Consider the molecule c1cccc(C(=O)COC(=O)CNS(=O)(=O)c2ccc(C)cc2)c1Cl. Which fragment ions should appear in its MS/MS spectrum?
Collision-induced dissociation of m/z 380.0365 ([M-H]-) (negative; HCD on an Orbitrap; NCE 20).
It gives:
153.010 (4), 155.016 (100), 169.005 (3), 170.027 (85), 198.022 (6), 210.022 (4)
